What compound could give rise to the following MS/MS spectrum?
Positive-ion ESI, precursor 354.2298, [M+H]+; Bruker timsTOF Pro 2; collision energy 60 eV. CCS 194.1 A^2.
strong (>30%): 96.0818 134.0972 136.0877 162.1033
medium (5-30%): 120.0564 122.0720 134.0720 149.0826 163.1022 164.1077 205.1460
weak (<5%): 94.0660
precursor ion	C20H28N5O+
fragments	163.1022 C10H13NO+; 136.0877 C7H10N3+; 134.0972 C9H12N+; 120.0564 C6H6N3+; 96.0818 C6H10N+
formula	C20H27N5O
groups	amide, tertiary amine, benzene ring, piperidine
smiles	C1CCN(CC(=O)Nc2cc(C)cc(C)c2)CC1c1nncn1C1CC1
